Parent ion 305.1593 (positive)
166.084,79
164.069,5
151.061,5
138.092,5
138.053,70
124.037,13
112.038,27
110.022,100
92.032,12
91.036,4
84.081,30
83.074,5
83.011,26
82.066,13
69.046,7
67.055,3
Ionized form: [M+H]+. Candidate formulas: C10H20F4N4O2 (-0.7 ppm), C15H23ClF2N2 (+0.8 ppm), C13H19F3N4O (+3.0 ppm); 22 CHNOPSFCl formulas within 10 ppm. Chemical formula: C13H19F3N4O. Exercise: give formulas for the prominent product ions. 166.084 C7H11F3N+, 138.053 C5H7F3N+, 124.037 C4H5F3N+, 112.038 C3H5F3N+, 110.022 C3H3F3N+, 84.081 C5H10N+, 83.011 C2H2F3+, 82.066 C5H8N+. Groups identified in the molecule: amide; tertiary amine; piperidine; pyrazole; trifluoromethyl. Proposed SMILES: O=C(CCn1cccn1)NC1CCCN(CC(F)(F)F)C1. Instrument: Bruker timsTOF Pro 2. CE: 60 eV. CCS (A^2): 166.6.
